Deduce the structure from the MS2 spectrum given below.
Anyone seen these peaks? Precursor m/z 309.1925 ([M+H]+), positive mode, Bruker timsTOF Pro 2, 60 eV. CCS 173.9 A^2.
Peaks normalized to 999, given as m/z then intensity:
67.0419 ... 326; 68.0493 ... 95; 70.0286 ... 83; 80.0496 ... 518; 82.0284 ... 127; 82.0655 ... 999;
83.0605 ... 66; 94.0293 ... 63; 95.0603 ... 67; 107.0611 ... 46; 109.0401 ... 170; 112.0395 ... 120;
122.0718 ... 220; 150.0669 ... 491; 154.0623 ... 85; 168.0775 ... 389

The [M+H]+ assignment implies a neutral mass of 309.1925 - 1.0073 = 308.1852 Da.
Accurate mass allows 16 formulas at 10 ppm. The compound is C15H24N4O3 (+1.2 ppm, 6 rings plus double bonds).
The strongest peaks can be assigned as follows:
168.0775 C7H10N3O2+, loss of C8H15NO
150.0669 C7H8N3O+, loss of C8H17NO2
82.0655 C5H8N+, loss of C10H17N3O3
80.0496 C5H6N+, loss of C10H19N3O3
67.0419 C4H5N+, loss of C11H20N3O3
Substructure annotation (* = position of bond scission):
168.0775 *OC(=O)c1cnc(N(*)C)nc1C
150.0669 *C(=O)c1cnc(N(*)C)nc1C
82.0655 *C1CCN(*)CC1
80.0496 *C1CCN(*)CC1
The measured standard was ethyl 2-[(1-methoxypiperidin-4-yl)(methyl)amino]-4-methylpyrimidine-5-carboxylate (C15H24N4O3), SMILES CON1CCC(N(C)c2ncc(C(=O)OCC)c(C)n2)CC1.
